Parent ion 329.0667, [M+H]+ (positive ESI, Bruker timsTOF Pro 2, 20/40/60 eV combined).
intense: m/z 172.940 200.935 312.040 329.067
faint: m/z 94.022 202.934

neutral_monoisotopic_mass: 328.0587. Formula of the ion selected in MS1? C14H19BrFN2O+. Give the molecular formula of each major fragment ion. 312.040 C14H16BrFNO+, 200.935 C7H3BrFO+, 172.940 C6H3BrF+, 94.022 C6H3F+. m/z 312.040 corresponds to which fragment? C14H16BrFNO+. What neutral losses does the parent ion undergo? H3N (ammonia) to 312.040. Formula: C14H18BrFN2O. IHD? 6. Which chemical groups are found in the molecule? amide; primary amine; benzene ring; piperidine; aryl fluoride; aryl bromide. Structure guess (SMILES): CC(N)C1CCCN(C(=O)c2cc(F)ccc2Br)C1.
